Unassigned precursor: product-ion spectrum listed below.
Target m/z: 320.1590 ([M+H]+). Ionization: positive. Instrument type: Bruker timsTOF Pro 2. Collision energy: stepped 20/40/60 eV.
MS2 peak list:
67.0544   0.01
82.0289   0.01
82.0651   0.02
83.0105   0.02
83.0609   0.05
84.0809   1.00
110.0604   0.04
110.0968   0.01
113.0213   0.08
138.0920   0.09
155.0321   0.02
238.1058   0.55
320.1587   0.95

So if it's [M+H]+, the molecule itself is 320.1590 - 1.0073 = 319.1517 Da.
formula_candidates=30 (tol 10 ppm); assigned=C14H20F3N3O2; error=+3.0 ppm; rdbe=5
Major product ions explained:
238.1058 C10H15F3NO2+, loss of C4H6N2
113.0213 C3H4F3O+, loss of C11H17N3O
110.0604 C6H8NO+, loss of C8H13F3N2O
84.0809 C5H10N+, loss of C9H11F3N2O2; tetrahydropyridinium (piperidine type)
83.0609 C4H7N2+, loss of C10H14F3NO2
Fragmentation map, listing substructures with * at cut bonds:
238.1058 *C1CCCN(C(=O)CCOCC(F)(F)F)C1
113.0213 *COCC(F)(F)F
110.0604 *C(=O)N1CCCC(*)C1
84.0809 *C1CCCN(*)C1
Annotation: Cc1nccn1C1CCCN(C(=O)CCOCC(F)(F)F)C1, C14H20F3N3O2
